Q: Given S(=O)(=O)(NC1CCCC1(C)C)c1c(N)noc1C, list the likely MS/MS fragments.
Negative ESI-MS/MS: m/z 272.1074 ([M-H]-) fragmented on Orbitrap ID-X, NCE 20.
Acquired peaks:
272.1067 100
176.0744 13
64.9697 6
111.0195 2
